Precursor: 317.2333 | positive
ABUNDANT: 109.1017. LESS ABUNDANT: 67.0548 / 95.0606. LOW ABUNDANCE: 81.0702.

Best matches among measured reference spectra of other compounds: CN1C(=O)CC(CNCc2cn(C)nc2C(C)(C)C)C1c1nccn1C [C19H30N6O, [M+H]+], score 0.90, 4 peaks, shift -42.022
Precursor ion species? [M+H]+
Which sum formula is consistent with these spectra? C18H28N4O
Fragment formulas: 109.1017 C8H13+, 95.0606 C5H7N2+, 67.0548 C5H7+
Structure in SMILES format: Cn1nccc1CN1CCN(C(=O)C2(C)CC3CCC2C3)CC1
MS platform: Bruker timsTOF Pro 2
Collision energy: 40 eV
Collision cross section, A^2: 184.1
